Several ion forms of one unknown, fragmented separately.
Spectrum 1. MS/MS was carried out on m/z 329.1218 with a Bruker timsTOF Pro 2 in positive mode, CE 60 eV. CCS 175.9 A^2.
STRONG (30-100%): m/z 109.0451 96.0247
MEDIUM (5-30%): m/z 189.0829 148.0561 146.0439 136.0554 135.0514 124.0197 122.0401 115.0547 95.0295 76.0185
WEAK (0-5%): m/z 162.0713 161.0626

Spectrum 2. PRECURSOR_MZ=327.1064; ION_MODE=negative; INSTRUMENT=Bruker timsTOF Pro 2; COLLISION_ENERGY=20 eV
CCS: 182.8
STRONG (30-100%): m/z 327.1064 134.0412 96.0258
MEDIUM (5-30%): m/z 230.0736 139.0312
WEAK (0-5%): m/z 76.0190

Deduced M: 328.1145 from 329.1218 as [M+H]+; 328.1137 from 327.1064 as [M-H]-.
FORMULA	C17H14F2N4O
FRAGMENTS	from the [M-H]- precursor, 230.0736 C12H9FN3O-; 139.0312 C6H4FN2O-; 96.0258 C5H3FN-
NAME	5-fluoro-N-{2-[1-(4-fluorophenyl)-1H-pyrazol-3-yl]ethyl}pyridine-3-carboxamide
SMILES	O=C(NCCc1ccn(-c2ccc(F)cc2)n1)c1cncc(F)c1
